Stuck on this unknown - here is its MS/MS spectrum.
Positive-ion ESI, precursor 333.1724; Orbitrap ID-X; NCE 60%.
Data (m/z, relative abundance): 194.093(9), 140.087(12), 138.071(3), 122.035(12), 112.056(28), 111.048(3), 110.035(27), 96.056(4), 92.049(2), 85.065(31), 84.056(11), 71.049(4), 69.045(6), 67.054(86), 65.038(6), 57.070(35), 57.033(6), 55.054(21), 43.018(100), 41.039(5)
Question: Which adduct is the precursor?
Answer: [M+H]+
Question: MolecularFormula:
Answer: C17H21FN4O2
Question: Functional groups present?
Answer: urea; benzene ring; pyrazole; aryl fluoride
Question: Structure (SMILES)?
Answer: c1cc(CC)c(F)cc1NC(=O)Nc1cnn(CC2CCCO2)c1
